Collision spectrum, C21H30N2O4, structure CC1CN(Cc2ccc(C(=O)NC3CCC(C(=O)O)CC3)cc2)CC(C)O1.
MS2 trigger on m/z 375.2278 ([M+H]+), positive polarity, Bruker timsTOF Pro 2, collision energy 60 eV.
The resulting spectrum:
[77.040,5] "C6H5+", [79.056,6] "C6H7+", [81.071,4] "C6H9+", [90.047,5] "C7H6+", [91.055,51] "C7H7+", [96.082,6] "C6H10N+", [105.071,5], [106.066,100] "C7H8N+", [107.050,3] "C7H7O+", [116.051,4] "C8H6N+", [118.043,7] "C8H6O+", [134.061,11] "C8H8NO+", [169.089,4] "C12H11N+", [169.102,6] "C13H13+", [170.098,5] "C12H12N+", [196.113,4] "C14H14N+"
CCS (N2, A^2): 210.6
